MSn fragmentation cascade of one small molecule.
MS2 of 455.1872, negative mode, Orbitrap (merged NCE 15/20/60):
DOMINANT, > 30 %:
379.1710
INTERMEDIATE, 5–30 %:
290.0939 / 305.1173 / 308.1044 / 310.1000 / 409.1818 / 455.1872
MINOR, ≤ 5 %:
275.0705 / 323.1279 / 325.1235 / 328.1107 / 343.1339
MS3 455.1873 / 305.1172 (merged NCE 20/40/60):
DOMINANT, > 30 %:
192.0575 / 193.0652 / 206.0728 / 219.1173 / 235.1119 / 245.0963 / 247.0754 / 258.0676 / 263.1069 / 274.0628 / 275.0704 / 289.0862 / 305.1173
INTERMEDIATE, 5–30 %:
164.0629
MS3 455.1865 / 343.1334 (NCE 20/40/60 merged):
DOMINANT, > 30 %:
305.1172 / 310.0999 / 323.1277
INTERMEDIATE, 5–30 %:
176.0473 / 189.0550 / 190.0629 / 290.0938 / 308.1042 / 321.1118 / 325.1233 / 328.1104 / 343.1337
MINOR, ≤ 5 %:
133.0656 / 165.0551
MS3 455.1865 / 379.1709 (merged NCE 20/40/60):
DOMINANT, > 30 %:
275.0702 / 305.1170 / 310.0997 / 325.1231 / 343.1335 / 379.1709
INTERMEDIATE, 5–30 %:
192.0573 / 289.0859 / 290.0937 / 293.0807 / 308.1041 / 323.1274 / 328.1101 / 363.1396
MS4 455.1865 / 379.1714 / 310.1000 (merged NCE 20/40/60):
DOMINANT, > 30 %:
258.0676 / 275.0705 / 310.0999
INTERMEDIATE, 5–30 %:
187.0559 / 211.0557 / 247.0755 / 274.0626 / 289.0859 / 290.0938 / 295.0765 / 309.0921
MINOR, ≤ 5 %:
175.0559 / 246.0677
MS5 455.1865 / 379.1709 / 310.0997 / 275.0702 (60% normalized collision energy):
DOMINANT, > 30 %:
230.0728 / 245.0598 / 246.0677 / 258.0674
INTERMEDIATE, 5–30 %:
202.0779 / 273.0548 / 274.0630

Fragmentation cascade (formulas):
C23H29F2O7-, minus C2H4O3 gives C21H25F2O4-, minus C2H10FO gives C19H15FO3-, minus CH4F gives C18H11O3-
Question: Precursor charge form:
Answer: [M+HCOO]-
Question: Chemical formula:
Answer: C22H28F2O5
Question: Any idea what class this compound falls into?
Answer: Lipids and lipid-like molecules > Steroids and steroid derivatives > Hydroxysteroids
Question: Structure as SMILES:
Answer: CC1CC2C3CC(F)C4=CC(=O)C=CC4(C)C3(F)C(O)CC2(C)C1(O)C(=O)CO
